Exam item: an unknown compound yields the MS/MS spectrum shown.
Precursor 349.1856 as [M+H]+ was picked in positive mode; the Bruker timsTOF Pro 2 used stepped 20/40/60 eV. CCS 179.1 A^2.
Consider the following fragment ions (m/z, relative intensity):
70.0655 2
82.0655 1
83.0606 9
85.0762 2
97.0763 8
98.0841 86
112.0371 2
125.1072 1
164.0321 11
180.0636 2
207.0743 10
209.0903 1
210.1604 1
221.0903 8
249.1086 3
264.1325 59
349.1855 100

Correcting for [M+H]+, the parent compound comes out at 349.1856 - 1.0073 = 348.1783 Da.
Taking C15H23F3N4O2 from the 43 candidates at 10 ppm (+2.9 ppm error, RDBE 5).
Observed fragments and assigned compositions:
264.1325 C11H17F3N3O+, loss of C4H7NO
221.0903 C9H12F3N2O+, loss of C6H12N2O
207.0743 C8H10F3N2O+, loss of C7H14N2O
164.0321 C6H5F3NO+, loss of C9H19N3O
98.0841 C5H10N2+, loss of C10H14F3N2O2
97.0763 C5H9N2+, loss of C10H15F3N2O2
83.0606 C4H7N2+, loss of C11H17F3N2O2
Substructures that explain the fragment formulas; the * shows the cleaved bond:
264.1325 *CN1CCN(C2CCN(CC(F)(F)F)C2=O)CC1
164.0321 *C1CCN(CC(F)(F)F)C1=O
98.0841 *CN1CCN(*)CC1
97.0763 *CN1CCN(*)CC1
We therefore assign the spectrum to O=C(CN1CCN(C2CCN(CC(F)(F)F)C2=O)CC1)NC1CC1, a compound of formula C15H23F3N4O2.
